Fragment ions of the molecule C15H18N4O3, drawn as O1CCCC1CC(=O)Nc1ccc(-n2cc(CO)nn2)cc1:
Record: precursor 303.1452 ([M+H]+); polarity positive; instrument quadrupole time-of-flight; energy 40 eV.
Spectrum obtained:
**high [over 30%]** 143.0609, 145.0764
**mid [5 to 30%]** 71.0498, 116.0501, 118.0659, 128.0500, 171.0561
**low [up to 5%]** 89.0400, 91.0552, 169.0762, 187.0876
